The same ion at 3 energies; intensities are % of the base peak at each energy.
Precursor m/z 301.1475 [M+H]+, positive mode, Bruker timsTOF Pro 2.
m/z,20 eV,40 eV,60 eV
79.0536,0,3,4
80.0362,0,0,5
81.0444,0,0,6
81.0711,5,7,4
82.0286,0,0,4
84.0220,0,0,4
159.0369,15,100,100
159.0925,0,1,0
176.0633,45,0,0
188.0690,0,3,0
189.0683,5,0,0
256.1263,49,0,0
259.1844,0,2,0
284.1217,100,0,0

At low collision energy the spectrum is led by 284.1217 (C13H16F2N3O2+); at high energy, 159.0369 (C6H5F2N2O+) takes over.
fragments	284.1217 C13H16F2N3O2+; 256.1263 C12H16F2N3O+; 176.0633 C6H8F2N3O+; 159.0369 C6H5F2N2O+
formula	C13H18F2N4O2
smiles	Cn1nc(C(=O)NCC2(C(N)=O)CCCC2)cc1C(F)F
